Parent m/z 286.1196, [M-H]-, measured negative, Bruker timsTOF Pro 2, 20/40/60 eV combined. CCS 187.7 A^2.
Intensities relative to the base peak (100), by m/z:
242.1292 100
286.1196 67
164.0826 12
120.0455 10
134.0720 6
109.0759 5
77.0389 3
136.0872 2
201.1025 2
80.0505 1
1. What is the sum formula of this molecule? C15H17N3O3
2. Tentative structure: Cn1cc(CCCNC(=O)c2cccc(C(=O)O)c2)cn1
3. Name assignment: 3-{[3-(1-methyl-1H-pyrazol-4-yl)propyl]carbamoyl}benzoic acid
